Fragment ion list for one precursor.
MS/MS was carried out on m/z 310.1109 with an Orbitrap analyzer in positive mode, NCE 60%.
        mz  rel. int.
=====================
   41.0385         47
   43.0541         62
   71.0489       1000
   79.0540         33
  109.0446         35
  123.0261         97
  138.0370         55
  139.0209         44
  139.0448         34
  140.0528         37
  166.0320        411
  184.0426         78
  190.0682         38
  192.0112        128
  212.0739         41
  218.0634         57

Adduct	[M+H]+
Neutral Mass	309.1035
Precursor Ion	C15H20NO4S+
Fragments	192.0112 C9H6NO2S+; 184.0426 C8H10NO2S+; 166.0320 C8H8NOS+; 123.0261 C7H7S+; 71.0489 C4H7O+
Formula	C15H19NO4S
Rdbe	7
Groups	ester, amide, thiophene
Smiles	CCOC(=O)c1c(NC(=O)C2CCCO2)sc2c1CCC2
